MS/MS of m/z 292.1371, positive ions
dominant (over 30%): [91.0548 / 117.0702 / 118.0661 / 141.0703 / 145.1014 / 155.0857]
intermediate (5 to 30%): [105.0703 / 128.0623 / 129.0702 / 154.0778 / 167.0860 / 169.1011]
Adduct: [M+H]+
Candidate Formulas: C16H21NO2S (+1.8 ppm), C11H22ClN5S (+4.7 ppm), C13H20ClF2N3 (-5.4 ppm), C12H21NO7 (-6.8 ppm), C13H25NO2S2 (-9.8 ppm); 20 CHNOPSFCl formulas within 10 ppm
Formula: C16H21NO2S
Fragments: 145.1014 C11H13+, 141.0703 C11H9+, 129.0702 C10H9+, 128.0623 C10H8+, 118.0661 C8H8N+, 117.0702 C9H9+, 91.0548 C7H7+
Diagnostic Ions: 91.0548 = benzyl/tropylium
Smiles: O=S(=O)(CCCC#C)N1CC(C)(C)C1c1ccccc1
Instrument: Bruker timsTOF Pro 2
Collision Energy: 40 eV
Ccs: 166.4
